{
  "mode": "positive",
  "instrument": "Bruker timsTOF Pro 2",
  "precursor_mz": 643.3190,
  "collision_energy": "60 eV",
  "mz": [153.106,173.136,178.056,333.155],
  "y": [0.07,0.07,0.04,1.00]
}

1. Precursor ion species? [2M+Na]+
2. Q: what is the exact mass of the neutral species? 310.1641
3. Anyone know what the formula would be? C14H22N4O4
4. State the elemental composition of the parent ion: C28H44N8NaO8+
5. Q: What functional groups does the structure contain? ester; methoxy; urea; pyrazole
6. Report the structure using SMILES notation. COCCC1(CNC(=O)Nc2cc(C(=O)OC)n(C)n2)CC1
